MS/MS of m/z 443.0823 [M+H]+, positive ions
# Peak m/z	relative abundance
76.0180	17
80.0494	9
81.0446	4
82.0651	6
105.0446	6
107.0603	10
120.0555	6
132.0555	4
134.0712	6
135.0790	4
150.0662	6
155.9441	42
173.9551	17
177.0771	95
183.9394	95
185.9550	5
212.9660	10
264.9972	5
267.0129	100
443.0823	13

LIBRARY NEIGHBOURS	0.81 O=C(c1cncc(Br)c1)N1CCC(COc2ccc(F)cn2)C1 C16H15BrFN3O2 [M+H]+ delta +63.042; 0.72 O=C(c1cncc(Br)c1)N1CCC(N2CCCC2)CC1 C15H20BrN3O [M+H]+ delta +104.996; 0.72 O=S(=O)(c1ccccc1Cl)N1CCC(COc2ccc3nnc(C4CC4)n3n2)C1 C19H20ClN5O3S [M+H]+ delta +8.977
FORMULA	C19H19BrN6O2
SMILES	Cn1cc(-c2cnc(OC3CCN(C(=O)c4cncc(Br)c4)CC3)nc2)cn1
INSTRUMENT	Orbitrap ID-X, MSn scans merged into one pseudo-MS2
COLLISION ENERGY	NCE 15/20/40/60 merged
